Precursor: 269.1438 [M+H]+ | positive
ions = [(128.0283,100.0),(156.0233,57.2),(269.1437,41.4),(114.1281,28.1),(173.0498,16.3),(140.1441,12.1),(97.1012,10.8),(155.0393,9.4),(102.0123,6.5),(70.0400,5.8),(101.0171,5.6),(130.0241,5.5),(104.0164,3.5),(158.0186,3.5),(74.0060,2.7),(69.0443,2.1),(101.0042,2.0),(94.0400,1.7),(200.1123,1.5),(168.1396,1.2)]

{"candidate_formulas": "C13H26Cl2O (+1.7 ppm), C12H20N4OS (+2.8 ppm), C14H21ClN2O (+8.5 ppm); 17 CHNOPSFCl formulas within 10 ppm", "formula": "C12H20N4OS", "fragments": "173.0498 C5H9N4OS+, 156.0233 C5H6N3OS+, 140.1441 C9H18N+, 128.0283 C4H6N3S+, 114.1281 C7H16N+", "smiles": "N(C(=O)C(C)Sc1nnc[nH]1)C1CCCCCC1", "instrument": "Bruker timsTOF Pro 2", "collision_energy": "20/40/60 eV combined", "ccs": "166.8"}
